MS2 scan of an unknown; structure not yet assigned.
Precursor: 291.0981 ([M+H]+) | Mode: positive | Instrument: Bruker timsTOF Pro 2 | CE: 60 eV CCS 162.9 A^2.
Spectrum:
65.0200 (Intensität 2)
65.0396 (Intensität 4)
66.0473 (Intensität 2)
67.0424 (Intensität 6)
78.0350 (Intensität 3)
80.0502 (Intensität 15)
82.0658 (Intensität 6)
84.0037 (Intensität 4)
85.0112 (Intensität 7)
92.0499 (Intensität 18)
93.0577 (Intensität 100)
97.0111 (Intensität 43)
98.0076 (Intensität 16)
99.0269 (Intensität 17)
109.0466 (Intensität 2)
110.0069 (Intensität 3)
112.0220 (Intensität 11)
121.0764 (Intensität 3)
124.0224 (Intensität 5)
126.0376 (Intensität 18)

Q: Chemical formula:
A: C12H16F2N2O2S
Q: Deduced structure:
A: O=C1CN(CCOCC(F)F)CCN1c1cccs1
